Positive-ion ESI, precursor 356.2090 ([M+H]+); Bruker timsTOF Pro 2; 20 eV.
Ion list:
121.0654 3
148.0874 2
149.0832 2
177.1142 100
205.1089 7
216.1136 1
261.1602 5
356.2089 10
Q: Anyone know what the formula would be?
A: C19H25N5O2
Q: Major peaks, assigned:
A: 261.1602 C15H21N2O2+, 205.1089 C10H13N4O+, 177.1142 C9H13N4+
Q: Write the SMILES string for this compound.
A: c1cccc(OC)c1CN(C)C(=O)CN1CCCC1c1ccc(N)nn1
Q: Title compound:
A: 2-[2-(6-aminopyridazin-3-yl)pyrrolidin-1-yl]-N-[(2-methoxyphenyl)methyl]-N-methylacetamide
